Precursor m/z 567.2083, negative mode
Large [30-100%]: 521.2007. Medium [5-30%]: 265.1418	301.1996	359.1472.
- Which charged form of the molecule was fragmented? [M+HCOO]-
- What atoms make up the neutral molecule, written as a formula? C26H34O11
- Fragmentation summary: 521.2007 C26H33O11-
- Proposed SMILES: COc1cc(C2c3cc(O)c(OC)cc3CC(COC3OC(CO)C(O)C(O)C3O)C2CO)ccc1O
- Instrument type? Orbitrap ID-X
- Energy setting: 20% (normalized)
